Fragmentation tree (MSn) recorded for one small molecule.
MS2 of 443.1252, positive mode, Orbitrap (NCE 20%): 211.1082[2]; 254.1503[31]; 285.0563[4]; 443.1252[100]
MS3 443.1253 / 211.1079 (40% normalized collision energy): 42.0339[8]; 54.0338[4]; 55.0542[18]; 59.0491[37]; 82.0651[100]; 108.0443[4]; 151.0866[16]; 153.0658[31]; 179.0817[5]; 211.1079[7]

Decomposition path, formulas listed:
C19H25Cl2N4O4+, minus C9H10Cl2N2O gives C10H15N2O3+
adduct: [M+H]+
formula: C19H24Cl2N4O4
smiles: COCCN1C(=O)CN(C2CCN(CC(=O)Nc3ccc(Cl)c(Cl)c3)CC2)C1=O
